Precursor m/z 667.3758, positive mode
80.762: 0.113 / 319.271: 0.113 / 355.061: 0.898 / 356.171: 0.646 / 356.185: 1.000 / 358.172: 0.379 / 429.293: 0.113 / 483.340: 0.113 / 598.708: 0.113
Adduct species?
[2M+H]+
Computed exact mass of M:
333.1853
Top-ranked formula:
C18H24FN3O2
Instrument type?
Bruker timsTOF Pro 2
Collision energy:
40 eV
Collision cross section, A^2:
237.2
